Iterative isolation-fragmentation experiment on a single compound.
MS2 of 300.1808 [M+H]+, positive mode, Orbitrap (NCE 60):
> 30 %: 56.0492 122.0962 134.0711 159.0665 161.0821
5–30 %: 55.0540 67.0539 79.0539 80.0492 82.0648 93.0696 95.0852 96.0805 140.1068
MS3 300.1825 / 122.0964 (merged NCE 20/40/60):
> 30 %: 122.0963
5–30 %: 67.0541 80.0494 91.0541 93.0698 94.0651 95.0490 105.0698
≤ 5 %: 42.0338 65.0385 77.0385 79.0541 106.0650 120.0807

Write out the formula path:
C16H22N5O+, minus C8H10N4O gives C8H12N+
1. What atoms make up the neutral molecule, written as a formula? C16H21N5O
2. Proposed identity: 3-(piperidin-4-yl)-N-[4-(4H-1,2,4-triazol-3-yl)phenyl]propanamide
3. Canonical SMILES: O=C(CCC1CCNCC1)Nc1ccc(-c2ncn[nH]2)cc1
